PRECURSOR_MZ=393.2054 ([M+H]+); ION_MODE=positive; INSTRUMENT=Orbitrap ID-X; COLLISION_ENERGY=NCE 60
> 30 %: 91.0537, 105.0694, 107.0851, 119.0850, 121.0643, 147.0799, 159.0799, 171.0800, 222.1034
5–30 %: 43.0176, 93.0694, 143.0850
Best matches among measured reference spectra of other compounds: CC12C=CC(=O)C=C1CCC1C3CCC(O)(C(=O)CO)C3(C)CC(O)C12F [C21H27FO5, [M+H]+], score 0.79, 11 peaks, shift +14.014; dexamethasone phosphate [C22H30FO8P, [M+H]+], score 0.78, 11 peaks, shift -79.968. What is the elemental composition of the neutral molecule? C22H29FO5. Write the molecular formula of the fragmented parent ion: C22H30FO5+. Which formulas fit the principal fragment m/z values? 171.0800 C12H11O+; 147.0799 C10H11O+; 121.0643 C8H9O+; 119.0850 C9H11+; 105.0694 C8H9+. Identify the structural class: Hydroxysteroids. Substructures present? ketone, alcohol, steroid-type tetracycle. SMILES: CC1CC2C3CCC4=CC(=O)C=CC4(C)C3(F)C(O)CC2(C)C1(O)C(=O)CO.
